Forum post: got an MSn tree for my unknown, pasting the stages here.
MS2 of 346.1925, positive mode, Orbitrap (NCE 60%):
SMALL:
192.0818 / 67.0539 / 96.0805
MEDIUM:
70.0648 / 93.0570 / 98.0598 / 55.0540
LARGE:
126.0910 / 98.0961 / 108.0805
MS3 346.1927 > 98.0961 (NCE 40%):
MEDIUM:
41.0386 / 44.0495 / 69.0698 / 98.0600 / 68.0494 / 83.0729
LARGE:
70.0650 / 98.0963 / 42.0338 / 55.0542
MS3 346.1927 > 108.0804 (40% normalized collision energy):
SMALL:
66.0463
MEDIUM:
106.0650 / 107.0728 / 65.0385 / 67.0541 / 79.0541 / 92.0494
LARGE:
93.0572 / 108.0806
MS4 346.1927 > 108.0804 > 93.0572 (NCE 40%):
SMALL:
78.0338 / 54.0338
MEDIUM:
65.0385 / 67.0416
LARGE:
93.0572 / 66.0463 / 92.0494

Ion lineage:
C19H25FN3O2+ -(C13H13FN2O2)-> C6H12N+
C19H25FN3O2+ -(C12H15FN2O2)-> C7H10N+ -(CH3)-> C6H7N+
Adduct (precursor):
[M+H]+
Which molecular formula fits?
C19H24FN3O2
Give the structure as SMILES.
CN1CCC(C(=O)N2CCCC(c3nc4ccc(F)cc4o3)C2)CC1
